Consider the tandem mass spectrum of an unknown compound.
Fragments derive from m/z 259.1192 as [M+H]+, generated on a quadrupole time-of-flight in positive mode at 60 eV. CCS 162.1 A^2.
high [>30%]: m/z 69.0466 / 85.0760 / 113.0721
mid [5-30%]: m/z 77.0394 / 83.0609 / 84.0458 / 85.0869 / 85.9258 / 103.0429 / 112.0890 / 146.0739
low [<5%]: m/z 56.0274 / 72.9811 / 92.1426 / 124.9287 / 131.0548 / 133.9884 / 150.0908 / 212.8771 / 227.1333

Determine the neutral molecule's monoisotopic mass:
258.1117
Proposed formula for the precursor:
C13H15N4O2+
Product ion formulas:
113.0721 C5H9N2O+, 85.0760 C4H9N2+, 69.0466 C3H5N2+
Peak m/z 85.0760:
C4H9N2+
Fragment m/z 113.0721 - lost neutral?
C8H6N2O
Any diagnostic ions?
77.0394 = phenyl
Q: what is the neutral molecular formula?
C13H14N4O2
Calc. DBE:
9
What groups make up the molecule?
lactam, aniline nitrogen, benzene ring, piperazine
Structure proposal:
CN1CCN(c2nc(-c3ccccc3)no2)CC1=O
